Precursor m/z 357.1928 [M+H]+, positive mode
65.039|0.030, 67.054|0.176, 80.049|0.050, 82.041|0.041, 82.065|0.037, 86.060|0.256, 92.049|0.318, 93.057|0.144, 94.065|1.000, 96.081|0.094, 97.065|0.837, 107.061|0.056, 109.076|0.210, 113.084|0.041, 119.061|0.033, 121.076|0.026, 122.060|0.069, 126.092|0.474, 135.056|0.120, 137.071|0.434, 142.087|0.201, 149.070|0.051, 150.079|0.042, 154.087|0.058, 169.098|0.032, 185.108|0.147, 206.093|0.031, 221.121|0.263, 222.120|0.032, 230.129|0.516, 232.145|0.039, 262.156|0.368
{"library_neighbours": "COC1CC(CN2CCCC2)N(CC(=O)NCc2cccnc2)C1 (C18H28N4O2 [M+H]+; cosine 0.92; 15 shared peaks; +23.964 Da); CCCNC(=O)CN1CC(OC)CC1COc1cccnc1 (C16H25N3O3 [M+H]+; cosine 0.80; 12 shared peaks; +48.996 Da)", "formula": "C19H24N4O3", "precursor_ion": "C19H25N4O3+", "fragments": "230.129 C13H16N3O+; 97.065 C6H9O+; 94.065 C6H8N+", "rdbe": "10", "smiles": "c1ccc(OCC2CC(OC)CN2CC(=O)NCc2cccnc2)cn1", "name": "2-[(2S,4R)-4-methoxy-2-[(pyridin-3-yloxy)methyl]pyrrolidin-1-yl]-N-[(pyridin-3-yl)methyl]acetamide", "instrument": "Bruker timsTOF Pro 2", "collision_energy": "40 eV", "ccs": "177.8"}
